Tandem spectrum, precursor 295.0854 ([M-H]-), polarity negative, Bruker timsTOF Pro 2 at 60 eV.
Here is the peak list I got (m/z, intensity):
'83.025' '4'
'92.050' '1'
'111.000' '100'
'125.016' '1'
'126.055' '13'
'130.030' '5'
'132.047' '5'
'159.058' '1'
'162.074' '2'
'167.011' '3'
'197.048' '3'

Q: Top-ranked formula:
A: C14H17ClN2O3
Q: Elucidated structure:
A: O=C(CN1CCC(C(=O)O)C1)NCc1ccc(Cl)cc1
